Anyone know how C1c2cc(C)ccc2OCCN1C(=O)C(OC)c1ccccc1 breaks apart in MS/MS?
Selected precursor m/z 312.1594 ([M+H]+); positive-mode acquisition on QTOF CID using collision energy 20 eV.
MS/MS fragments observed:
Intense [over 30%]	162.092 [C10H12NO+], 252.139 [C17H18NO+]
Moderate [5 to 30%]	280.134 [C18H18NO2+]
Faint [up to 5%]	91.055 [C7H7+]
